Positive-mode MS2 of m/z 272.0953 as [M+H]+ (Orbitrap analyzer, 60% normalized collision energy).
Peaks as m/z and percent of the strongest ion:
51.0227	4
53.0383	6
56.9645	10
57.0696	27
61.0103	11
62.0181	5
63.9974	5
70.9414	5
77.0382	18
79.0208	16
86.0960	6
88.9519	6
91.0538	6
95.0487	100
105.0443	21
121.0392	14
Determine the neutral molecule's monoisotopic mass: 271.0878. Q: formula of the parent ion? C12H18NO4S+. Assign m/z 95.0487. C6H7O+. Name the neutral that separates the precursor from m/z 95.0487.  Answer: C6H11NO3S. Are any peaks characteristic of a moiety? 77.0382 = phenyl, 57.0696 = butyl cation. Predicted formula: C12H17NO4S. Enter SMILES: CC(C)CN(CC(=O)O)S(=O)(=O)c1ccccc1.
